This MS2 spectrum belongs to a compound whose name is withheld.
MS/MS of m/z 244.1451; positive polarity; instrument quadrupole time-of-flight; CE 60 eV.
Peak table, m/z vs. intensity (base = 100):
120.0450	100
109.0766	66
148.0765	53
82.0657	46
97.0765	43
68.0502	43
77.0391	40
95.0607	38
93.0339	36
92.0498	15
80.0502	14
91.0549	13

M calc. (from [M+H]+): 244.1451 - 1.0073 = 243.1378 Da
Accurate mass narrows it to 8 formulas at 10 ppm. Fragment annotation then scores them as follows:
C6H19ClFN7 +1.5 ppm, 33%
C11H18FN3O2 -2.0 ppm, 70%
C14H17N3O +2.7 ppm, 100%
C12H22NO2P -4.1 ppm, 41%
C7H14FN9 +9.1 ppm, 63%
Best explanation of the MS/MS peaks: C14H17N3O (+2.7 ppm, RDBE 8).
Sub-formulas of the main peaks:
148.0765 C9H10NO+, loss of C5H8N2
120.0450 C7H6NO+, loss of C7H12N2
109.0766 C6H9N2+, loss of C8H9NO
97.0765 C5H9N2+, loss of C9H9NO
95.0607 C5H7N2+, loss of C9H11NO
93.0339 C6H5O+, loss of C8H13N3
77.0391 C6H5+, loss of C8H13N3O; phenyl
Putative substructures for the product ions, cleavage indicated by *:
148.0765 *CN1CCOc2ccccc21
109.0766 *Cc1cn(C)nc1C
97.0765 *c1cn(C)nc1C
95.0607 *c1cn(C)nc1C
The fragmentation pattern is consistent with Cc1nn(C)cc1CN1CCOc2ccccc21, formula C14H17N3O.
